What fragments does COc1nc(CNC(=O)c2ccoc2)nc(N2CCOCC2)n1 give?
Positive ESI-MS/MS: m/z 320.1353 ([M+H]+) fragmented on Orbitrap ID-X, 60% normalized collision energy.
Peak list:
peak,M/Z,RA (%),ion
1,83.0601,13,
2,86.0597,5,C4H8NO+
3,95.0124,100,C5H3O2+
4,97.0393,2,
5,127.0864,30,
6,152.0817,7,
7,245.1041,4,
8,302.1263,2,
